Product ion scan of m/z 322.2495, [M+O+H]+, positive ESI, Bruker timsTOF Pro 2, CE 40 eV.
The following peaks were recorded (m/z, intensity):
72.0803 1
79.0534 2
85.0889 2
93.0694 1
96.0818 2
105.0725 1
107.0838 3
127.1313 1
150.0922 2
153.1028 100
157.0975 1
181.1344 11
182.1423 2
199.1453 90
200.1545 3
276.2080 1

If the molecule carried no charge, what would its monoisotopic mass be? 305.2467. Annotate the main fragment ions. 181.1344 C10H17N2O+, 153.1028 C8H13N2O+. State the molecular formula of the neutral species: C18H31N3O. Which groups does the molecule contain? tertiary amine, urea, piperidine, pyrrolidine. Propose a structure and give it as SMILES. CCCN1CCC(CNC(=O)N2CC3CC=CCC3C2)CC1.
